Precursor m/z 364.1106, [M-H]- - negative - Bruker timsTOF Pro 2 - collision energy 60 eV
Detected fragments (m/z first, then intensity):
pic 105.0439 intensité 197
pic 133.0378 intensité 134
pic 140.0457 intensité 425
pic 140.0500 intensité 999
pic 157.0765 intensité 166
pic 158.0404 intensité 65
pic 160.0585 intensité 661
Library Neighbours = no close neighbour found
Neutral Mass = 365.1176
Candidate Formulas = C20H16FN3O3 (+0.8 ppm), C14H27Cl2F2NOS (+5.6 ppm), C10H20N7O6P (-9.3 ppm); 105 CHNOPSFCl formulas within 10 ppm
Formula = C20H16FN3O3
Fragments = 160.0585 C10H7FN-; 158.0404 C10H5FN-; 140.0500 C10H6N-; 105.0439 C6H5N2-
Rdbe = 14
Smiles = C(=O)(Nc1ccc(NC(C)=O)cc1)c1ccc(=O)n(-c2cccc(F)c2)c1
